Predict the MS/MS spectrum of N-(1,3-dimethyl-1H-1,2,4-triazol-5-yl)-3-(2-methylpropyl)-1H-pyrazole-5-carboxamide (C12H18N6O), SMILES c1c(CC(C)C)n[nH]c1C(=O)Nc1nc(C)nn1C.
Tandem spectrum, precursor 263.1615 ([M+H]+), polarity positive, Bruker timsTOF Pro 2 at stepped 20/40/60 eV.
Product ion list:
strong (>30%): 151.0873 [C8H11N2O+] 263.1622 [C12H19N6O+]
medium (5-30%): 80.0373 [C4H4N2+] 108.0322 113.0828 [C4H9N4+] 245.1514 [C12H17N6+]
weak (<5%): 109.0396 [C5H5N2O+] 125.1079 [C7H13N2+] 139.0620 [C5H7N4O+]
